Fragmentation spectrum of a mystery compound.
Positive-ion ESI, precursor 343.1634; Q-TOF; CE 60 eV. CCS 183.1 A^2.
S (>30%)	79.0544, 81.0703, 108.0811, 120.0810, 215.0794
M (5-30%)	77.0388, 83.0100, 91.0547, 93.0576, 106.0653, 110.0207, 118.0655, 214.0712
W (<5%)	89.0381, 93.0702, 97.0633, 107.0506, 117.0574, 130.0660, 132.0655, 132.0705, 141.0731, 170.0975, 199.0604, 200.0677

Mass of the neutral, [M+H]+ basis: 343.1634 - 1.0073 = 342.1561 Da
Formula: C17H21F3N2O2, +1.8 ppm, RDBE 7 (one of 55 candidates at 10 ppm).
Top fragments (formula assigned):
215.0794 C10H10F3N2+, loss of C7H12O2
120.0810 C8H10N+, loss of C9H12F3NO2
108.0811 C7H10N+, loss of C10H12F3NO2
91.0547 C7H7+, loss of C10H15F3N2O2; benzyl/tropylium
81.0703 C6H9+, loss of C11H13F3N2O2
79.0544 C6H7+, loss of C11H15F3N2O2
77.0388 C6H5+, loss of C11H17F3N2O2; phenyl
These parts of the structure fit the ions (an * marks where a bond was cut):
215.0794 *Nc1cccc2c1CN(CC(F)(F)F)C2
120.0810 *c1cccc2c1CN(*)C2
81.0703 *C1CCC(*)CC1
79.0544 *C1CCC(*)CC1
Which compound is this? 4-hydroxy-N-[2-(2,2,2-trifluoroethyl)-2,3-dihydro-1H-isoindol-4-yl]cyclohexane-1-carboxamide, C17H21F3N2O2, SMILES O=C(Nc1cccc2c1CN(CC(F)(F)F)C2)C1CCC(O)CC1.
